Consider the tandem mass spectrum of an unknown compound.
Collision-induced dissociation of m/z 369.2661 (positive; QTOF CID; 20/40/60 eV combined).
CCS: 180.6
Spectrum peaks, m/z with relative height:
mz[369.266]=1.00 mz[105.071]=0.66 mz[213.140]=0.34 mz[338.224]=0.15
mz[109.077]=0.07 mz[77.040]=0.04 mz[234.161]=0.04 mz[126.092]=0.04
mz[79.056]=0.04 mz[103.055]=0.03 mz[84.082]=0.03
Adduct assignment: [M+H]+
Identify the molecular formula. C22H32N4O
Structure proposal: CNCC1CCCN1C(=O)CCc1c(C)nn(Cc2ccc(C)cc2)c1C
